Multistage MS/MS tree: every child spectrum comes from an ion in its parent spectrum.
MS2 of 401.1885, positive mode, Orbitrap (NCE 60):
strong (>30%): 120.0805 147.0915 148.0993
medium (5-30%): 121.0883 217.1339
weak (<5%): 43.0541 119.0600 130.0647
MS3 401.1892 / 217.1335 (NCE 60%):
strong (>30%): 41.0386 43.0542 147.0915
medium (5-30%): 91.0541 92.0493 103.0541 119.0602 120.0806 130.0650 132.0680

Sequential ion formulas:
C22H29N2O3S+, minus C9H12O2S gives C13H17N2O+
ADDUCT	[M+H]+
FORMULA	C22H28N2O3S
SMILES	Cc1cc(C)c(S(=O)(=O)Nc2ccc3c(c2)N(C(=O)C(C)C)CCC3)cc1C
